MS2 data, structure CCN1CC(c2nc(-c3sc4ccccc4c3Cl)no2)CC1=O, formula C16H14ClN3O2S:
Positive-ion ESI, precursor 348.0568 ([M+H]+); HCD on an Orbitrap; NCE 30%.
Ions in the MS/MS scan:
208.9932: 2 = C9H6ClN2S+
140.0703: 4
112.0753: 100 = C6H10NO+
84.0440: 39 = C4H6NO+
58.0649: 7 = C3H8N+
